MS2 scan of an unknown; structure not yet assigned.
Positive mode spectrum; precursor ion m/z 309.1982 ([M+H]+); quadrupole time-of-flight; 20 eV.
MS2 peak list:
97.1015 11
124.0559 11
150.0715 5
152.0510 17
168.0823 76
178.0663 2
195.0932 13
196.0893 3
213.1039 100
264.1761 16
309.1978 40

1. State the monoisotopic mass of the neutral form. 308.1900
2. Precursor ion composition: C17H26FN2O2+
3. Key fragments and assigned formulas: 264.1761 C16H23FNO+; 213.1039 C10H14FN2O2+; 195.0932 C10H12FN2O+; 168.0823 C9H11FNO+; 152.0510 C8H7FNO+; 150.0715 C9H9FN+; 124.0559 C7H7FN+; 97.1015 C7H13+
4. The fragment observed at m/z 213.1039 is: C10H14FN2O2+
5. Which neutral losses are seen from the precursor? CH3NO (formamide (or NH3 + CO)) to 264.1761
6. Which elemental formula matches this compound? C17H25FN2O2
7. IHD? 6
8. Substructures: amide; secondary amine; benzene ring; aryl fluoride
9. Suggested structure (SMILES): O=C(N)C(NCCOC1CCCCC1C)c1ccc(F)cc1
